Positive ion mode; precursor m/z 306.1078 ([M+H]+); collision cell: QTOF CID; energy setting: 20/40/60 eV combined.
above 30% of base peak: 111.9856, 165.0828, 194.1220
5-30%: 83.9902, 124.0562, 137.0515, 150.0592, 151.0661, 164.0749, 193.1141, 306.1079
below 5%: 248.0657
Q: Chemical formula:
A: C15H16FN3OS
Q: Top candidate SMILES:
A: CCCN1CCN(C(=O)c2cscn2)c2cc(F)ccc21
Q: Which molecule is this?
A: 6-fluoro-1-propyl-4-(1,3-thiazole-4-carbonyl)-1,2,3,4-tetrahydroquinoxaline
